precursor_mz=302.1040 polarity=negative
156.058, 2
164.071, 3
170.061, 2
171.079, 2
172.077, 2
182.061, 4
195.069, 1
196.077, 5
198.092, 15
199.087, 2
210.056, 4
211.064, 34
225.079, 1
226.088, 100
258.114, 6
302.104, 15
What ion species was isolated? [M-H]-. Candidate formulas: C9H17N7O3S (-0.3 ppm), C16H17NO5 (+2.0 ppm), C11H18ClN5O3 (+4.8 ppm); 37 CHNOPSFCl formulas within 10 ppm. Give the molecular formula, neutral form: C16H17NO5. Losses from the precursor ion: CO2 (carbon dioxide) to 258.114. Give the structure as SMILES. COc1ccc(C)cc1C(=O)NCc1cc(C(=O)O)c(C)o1. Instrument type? Bruker timsTOF Pro 2. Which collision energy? stepped 20/40/60 eV. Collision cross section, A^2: 182.1.
